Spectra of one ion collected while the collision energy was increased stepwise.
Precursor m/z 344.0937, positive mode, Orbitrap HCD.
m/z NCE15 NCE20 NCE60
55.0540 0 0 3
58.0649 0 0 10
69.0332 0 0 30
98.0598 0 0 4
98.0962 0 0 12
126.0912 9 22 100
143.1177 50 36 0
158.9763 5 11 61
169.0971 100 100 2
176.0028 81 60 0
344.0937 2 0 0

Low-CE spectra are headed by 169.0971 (C8H13N2O2+); high-CE spectra are headed by 126.0912 (C7H12NO+).
1. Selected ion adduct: [M+H]+
2. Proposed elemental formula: C15H19Cl2N3O2
3. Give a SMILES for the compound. CC(CN1CCCC1=O)NC(=O)NCc1cccc(Cl)c1Cl
